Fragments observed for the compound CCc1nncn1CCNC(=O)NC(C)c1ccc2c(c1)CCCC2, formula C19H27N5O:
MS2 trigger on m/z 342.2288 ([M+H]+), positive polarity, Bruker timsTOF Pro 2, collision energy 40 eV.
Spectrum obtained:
mz,intensity
159.117,100
87.055,63
117.070,17
131.086,8
Ion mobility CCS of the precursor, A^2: 179.5
